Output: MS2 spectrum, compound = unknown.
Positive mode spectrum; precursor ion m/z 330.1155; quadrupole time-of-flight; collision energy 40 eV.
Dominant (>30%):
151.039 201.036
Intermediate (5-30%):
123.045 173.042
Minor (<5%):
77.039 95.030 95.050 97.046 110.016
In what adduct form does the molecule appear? [M+H]+. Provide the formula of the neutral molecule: C15H17F2NO5. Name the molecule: 1-[4-(difluoromethoxy)-3-methoxybenzoyl]piperidine-4-carboxylic acid. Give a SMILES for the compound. c1cc(C(=O)N2CCC(C(=O)O)CC2)cc(OC)c1OC(F)F.
